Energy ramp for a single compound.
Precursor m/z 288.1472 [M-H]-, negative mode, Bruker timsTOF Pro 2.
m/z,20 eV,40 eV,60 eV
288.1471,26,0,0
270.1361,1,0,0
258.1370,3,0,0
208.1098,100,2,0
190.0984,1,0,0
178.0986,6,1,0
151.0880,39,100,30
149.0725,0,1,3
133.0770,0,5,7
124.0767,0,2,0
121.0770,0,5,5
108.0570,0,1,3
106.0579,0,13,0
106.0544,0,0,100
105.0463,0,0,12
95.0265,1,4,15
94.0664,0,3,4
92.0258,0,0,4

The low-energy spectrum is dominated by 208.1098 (C10H14N3O2-), the high-energy spectrum by 106.0544 (C6H6N2-).
formula	C14H19N5O2
smiles	N(C)(Cc1cc[nH]n1)C(=O)C1CCCOC1c1cn[nH]c1
